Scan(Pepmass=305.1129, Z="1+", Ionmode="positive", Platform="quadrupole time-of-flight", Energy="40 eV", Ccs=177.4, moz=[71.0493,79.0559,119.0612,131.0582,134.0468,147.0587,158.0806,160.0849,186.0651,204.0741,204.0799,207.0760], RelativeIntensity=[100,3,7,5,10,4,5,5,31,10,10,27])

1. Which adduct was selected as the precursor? [M+H]+
2. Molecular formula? C15H16N2O5
3. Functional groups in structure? ester; methoxy; benzene ring
4. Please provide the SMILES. COC(=O)COc1ccc(-c2noc(C3CCCO3)n2)cc1
5. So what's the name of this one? methyl 2-{4-[5-(oxolan-2-yl)-1,2,4-oxadiazol-3-yl]phenoxy}acetate
